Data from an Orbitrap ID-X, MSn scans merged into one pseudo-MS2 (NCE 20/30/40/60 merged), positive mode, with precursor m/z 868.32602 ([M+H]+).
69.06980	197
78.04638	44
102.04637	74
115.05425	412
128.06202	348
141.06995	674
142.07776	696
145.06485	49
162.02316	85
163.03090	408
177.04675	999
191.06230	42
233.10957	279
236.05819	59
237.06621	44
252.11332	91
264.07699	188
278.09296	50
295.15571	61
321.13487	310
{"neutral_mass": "867.3181", "formula": "C45H50ClN7O7S", "fragments": "233.10957 C15H18Cl+; 69.06980 C5H9+", "class": "Diazinanes / Piperazines", "smiles": "CC1(C)CCC(CN2CCN(c3ccc(C(=O)NS(=O)(=O)c4ccc(NCC5CCOCC5)c([N+](=O)[O-])c4)c(Oc4cnc5[nH]ccc5c4)c3)CC2)=C(c2ccc(Cl)cc2)C1", "name": "Venetoclax"}
